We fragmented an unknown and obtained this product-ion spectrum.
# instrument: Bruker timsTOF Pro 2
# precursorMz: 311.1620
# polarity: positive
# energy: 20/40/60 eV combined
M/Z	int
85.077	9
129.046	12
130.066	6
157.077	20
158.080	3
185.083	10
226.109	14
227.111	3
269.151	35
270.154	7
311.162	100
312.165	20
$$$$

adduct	[M+H]+
neutral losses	C2H2O (ketene) to 269.151
formula	C16H18N6O
smiles	c1ccc2c(N3CCN(C(C)=O)CC3)nn3c(C)nnc3c2c1
